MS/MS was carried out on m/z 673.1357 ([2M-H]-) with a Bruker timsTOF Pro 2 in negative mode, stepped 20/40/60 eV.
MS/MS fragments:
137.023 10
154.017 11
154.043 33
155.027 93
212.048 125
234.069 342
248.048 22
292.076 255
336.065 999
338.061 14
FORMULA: C16H16ClNO5
RDBE: 9
SMILES: o1c(CNC(=O)COc2cc(C)c(Cl)c(C)c2)ccc1C(=O)O
